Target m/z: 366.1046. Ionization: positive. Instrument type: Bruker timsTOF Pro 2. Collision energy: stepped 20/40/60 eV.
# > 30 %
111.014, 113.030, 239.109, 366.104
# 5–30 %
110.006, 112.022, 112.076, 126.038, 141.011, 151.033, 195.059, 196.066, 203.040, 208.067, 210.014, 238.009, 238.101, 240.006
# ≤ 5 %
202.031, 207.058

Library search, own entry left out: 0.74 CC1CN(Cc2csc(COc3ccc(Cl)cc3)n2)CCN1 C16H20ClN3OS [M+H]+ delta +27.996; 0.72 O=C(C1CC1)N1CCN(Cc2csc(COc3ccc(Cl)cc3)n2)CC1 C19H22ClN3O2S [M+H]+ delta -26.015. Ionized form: [M+H]+. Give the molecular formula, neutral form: C17H20ClN3O2S. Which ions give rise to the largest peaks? 238.009 C11H9ClNOS+; 113.030 C5H7NS+; 111.014 C5H5NS+. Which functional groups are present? lactam, secondary amine, benzene ring, thiazole, aryl chloride. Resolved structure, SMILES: c1cc(Cl)ccc1OCc1nc(CNC2CCC(=O)N(C)C2)cs1.
